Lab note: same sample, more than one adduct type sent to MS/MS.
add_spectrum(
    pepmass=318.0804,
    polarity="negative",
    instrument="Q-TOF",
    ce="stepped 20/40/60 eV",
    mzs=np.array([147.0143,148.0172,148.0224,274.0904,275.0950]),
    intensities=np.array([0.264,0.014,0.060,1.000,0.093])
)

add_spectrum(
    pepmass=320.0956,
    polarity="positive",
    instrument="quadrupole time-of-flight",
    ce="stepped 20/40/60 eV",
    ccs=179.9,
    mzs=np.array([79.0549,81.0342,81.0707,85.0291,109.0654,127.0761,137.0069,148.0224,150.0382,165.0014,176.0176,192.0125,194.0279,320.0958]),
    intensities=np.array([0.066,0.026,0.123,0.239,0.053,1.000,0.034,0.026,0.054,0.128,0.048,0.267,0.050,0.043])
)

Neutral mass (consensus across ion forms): 319.0877 from 318.0804 as [M-H]-, 319.0883 from 320.0956 as [M+H]+
Q: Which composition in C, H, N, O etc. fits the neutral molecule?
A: C16H17NO4S
Q: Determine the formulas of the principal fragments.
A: from the [M-H]- precursor, 274.0904 C15H16NO2S-; 148.0224 C8H6NS-
Q: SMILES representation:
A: O=C(CCC1CCCO1)Nc1ccc2sc(C(=O)O)cc2c1
Q: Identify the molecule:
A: 5-[3-(oxolan-2-yl)propanamido]-1-benzothiophene-2-carboxylic acid
